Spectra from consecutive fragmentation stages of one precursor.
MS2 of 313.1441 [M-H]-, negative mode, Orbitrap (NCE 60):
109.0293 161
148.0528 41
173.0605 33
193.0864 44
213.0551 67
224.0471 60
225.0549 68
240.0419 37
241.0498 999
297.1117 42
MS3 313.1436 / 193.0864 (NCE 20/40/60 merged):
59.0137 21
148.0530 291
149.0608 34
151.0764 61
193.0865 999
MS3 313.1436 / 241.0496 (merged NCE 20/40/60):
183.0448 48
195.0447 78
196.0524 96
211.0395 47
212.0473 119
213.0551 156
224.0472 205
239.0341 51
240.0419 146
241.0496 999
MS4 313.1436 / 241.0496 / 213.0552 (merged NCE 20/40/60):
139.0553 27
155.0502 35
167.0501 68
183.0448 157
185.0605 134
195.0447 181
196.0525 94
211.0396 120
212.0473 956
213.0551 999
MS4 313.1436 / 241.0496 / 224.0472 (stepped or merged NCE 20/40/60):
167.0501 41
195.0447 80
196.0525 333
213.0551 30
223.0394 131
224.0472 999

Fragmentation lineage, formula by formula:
C19H21O4-, minus C5H12 gives C14H9O4-, minus CO gives C13H9O3-
C19H21O4-, minus C5H12 gives C14H9O4-, minus HO gives C14H8O3-
1. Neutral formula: C19H22O4
2. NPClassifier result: Shikimates and Phenylpropanoids / Lignans / Arylnaphthalene and aryltetralin lignans
3. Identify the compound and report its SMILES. COc1cc2c(cc1O)C(c1ccc(O)c(O)c1)C(C)C(C)C2
4. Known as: (+)-(7'S,8S,8'S)-3',4,4'-trihydroxy-5-methoxy-2,7'-cyclolignan
5. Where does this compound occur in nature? Machilus robusta
